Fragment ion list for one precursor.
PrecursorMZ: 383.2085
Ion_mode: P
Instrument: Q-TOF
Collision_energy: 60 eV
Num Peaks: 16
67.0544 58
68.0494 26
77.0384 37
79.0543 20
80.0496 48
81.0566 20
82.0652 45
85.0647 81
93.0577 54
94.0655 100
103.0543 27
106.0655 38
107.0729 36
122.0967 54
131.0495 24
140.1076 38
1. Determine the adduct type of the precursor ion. [M+H]+
2. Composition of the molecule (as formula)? C21H26N4O3
3. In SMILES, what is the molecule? C#CCN(CC1CCCO1)C(=O)NCCc1ccc(-c2nc(CC)no2)cc1
